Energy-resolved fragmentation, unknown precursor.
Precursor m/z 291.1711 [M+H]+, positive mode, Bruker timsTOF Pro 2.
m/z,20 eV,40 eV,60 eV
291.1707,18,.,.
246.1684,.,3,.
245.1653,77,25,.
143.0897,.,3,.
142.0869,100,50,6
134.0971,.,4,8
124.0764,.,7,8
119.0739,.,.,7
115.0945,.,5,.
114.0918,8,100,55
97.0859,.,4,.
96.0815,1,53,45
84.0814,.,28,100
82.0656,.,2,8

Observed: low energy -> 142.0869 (C7H12NO2+) base peak; high energy -> 84.0814 (C5H10N+) base peak.
Q: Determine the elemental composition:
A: C16H22N2O3
Q: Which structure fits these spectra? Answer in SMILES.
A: Cc1cc(C)cc(NC(=O)CN2CCCC2(C)C(=O)O)c1
Q: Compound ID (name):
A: 1-{[(3,5-dimethylphenyl)carbamoyl]methyl}-2-methylpyrrolidine-2-carboxylic acid
